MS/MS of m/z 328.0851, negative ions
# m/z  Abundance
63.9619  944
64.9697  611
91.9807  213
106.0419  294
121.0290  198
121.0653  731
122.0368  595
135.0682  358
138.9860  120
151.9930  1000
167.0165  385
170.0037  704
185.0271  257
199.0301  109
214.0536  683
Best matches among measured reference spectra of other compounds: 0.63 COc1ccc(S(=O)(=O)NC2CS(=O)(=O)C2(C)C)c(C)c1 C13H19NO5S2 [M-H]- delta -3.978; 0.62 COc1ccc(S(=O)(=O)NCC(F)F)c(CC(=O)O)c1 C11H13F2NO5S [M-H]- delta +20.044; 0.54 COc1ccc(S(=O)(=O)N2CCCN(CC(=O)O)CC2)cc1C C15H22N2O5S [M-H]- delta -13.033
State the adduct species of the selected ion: [M-H]-
Suggest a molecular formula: C14H19NO6S
Q: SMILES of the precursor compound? COc1ccc(S(=O)(=O)N(C)C2CCOC2)c(CC(=O)O)c1
Instrument: Orbitrap ID-X
Collision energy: 60% (normalized)
